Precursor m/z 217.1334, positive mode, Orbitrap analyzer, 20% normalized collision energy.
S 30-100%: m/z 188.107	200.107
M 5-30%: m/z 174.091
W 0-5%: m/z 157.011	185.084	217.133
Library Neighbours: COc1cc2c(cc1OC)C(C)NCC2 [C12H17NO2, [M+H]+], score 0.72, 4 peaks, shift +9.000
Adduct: [M+H]+
Neutral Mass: 216.1263
Candidate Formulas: C13H16N2O (-0.6 ppm)
Formula: C13H16N2O
Fragments: 200.107 C13H14NO+, 188.107 C12H14NO+, 174.091 C11H12NO+
Class: Alkaloids and derivatives > Harmala alkaloids
Np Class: Alkaloids > Tryptophan alkaloids
Smiles: COc1ccc2c3c([nH]c2c1)C(C)NCC3
Name: Tetrahydroharmine
